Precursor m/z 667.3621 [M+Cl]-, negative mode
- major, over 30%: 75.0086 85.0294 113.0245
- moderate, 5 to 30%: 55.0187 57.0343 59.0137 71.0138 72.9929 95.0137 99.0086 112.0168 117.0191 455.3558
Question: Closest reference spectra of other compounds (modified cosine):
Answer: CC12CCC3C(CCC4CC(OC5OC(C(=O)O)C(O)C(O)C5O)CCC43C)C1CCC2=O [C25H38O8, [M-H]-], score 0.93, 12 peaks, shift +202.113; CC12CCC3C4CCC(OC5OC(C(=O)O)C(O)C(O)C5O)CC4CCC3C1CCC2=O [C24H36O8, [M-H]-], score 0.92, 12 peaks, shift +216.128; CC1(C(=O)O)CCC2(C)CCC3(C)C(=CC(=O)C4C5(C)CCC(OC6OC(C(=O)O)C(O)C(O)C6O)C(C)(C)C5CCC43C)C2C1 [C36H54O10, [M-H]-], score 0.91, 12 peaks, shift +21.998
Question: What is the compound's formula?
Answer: C36H56O9
Question: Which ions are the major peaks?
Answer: 455.3558 C30H47O3-; 113.0245 C5H5O3-; 95.0137 C5H3O2-; 85.0294 C4H5O2-; 75.0086 C2H3O3-; 71.0138 C3H3O2-; 57.0343 C3H5O-; 55.0187 C3H3O-
Question: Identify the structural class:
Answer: Terpene glycosides
Question: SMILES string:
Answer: C1(O)C(O)C(OC2CCC3(C)C(CCC4(C)C3CC=C3C5CC(C)(C)CCC5(C(=O)O)CCC34C)C2(C)C)OC(C(=O)O)C1O
Question: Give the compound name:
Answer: Calenduloside E
Question: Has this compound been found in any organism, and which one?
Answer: Hedera taurica, Aralia elata, Hedera helix, Hedera canariensis, among others
Question: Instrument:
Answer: Orbitrap ID-X
Question: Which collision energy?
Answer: NCE 60
